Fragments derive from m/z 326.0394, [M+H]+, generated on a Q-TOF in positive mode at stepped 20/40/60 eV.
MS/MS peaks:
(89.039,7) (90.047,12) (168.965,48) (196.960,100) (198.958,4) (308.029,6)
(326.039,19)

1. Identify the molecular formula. C14H16BrNO3
2. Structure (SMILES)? Cc1c(Br)cccc1C(=O)N1CCCC(C(=O)O)C1
